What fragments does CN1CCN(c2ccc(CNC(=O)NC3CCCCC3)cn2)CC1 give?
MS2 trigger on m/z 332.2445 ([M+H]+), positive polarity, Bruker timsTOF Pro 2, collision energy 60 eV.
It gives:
# major, above 30% of base peak
176.083 [C9H10N3O+] / 134.085 [C8H10N2+]
# moderate, 5-30%
133.077 [C8H9N2+] / 133.041 [C7H5N2O+] / 202.098 [C11H12N3O+] / 106.066 [C7H8N+]
# minor, below 5%
162.067 [C8H8N3O+] / 150.104 [C8H12N3+] / 121.077 [C7H9N2+] / 119.061 [C7H7N2+] / 160.100 [C10H12N2+]
